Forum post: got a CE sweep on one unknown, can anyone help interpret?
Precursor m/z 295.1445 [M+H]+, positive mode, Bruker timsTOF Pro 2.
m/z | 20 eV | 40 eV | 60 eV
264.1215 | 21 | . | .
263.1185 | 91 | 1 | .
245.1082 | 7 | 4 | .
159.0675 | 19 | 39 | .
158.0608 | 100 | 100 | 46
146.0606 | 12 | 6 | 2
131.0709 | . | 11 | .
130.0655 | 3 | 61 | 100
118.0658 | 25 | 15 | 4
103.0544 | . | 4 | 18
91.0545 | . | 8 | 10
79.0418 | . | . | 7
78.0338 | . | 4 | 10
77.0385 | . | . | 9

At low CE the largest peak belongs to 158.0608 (C10H8NO+); by high CE, 130.0655 (C9H8N+) is largest.
Determine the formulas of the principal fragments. 263.1185 C17H15N2O+, 158.0608 C10H8NO+, 146.0606 C9H8NO+, 130.0655 C9H8N+, 118.0658 C8H8N+, 103.0544 C8H7+
Best-fit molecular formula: C18H18N2O2
Compound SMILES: COCc1ccccc1NCc1ccc(-c2cccnc2)o1
